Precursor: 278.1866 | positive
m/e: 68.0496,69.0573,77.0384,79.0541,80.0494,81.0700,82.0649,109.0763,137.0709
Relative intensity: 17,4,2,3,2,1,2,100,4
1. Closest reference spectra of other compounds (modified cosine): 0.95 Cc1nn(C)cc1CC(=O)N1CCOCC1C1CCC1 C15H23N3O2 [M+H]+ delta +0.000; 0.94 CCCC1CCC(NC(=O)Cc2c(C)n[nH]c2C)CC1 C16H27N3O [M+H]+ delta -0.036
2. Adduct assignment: [M+H]+
3. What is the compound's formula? C15H23N3O2
4. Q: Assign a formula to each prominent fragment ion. 137.0709 C7H9N2O+; 109.0763 C6H9N2+; 68.0496 C4H6N+
5. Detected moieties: amide, morpholine, pyrazole
6. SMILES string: Cc1n[nH]c(C)c1CC(=O)N1CCOCC1C1CCC1
7. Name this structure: 1-(3-cyclobutylmorpholin-4-yl)-2-(3,5-dimethyl-1H-pyrazol-4-yl)ethan-1-one
8. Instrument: Bruker timsTOF Pro 2
9. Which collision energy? 60 eV
10. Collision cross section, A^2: 172.9
